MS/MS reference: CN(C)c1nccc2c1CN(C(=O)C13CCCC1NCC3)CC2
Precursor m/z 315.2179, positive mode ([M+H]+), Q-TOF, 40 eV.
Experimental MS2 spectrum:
mz,intensity,formula
82.067,64,C5H8N+
108.082,33,C7H10N+
110.097,999,C7H12N+
149.108,312,C9H13N2+
161.108,167,C10H13N2+
163.124,260,C10H15N2+
178.135,461,C10H16N3+
206.130,95,C11H16N3O+
